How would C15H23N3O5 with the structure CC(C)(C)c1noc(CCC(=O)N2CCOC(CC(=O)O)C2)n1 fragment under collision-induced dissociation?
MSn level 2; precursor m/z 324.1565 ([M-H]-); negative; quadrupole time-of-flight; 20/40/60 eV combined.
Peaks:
[197.0937,100%]; [324.1569,69%]; [144.0672,16%]; [240.1356,5%]; [70.0303,4%]; [223.0971,4%]; [280.1670,3%]; [135.0563,3%]; [110.0616,3%]
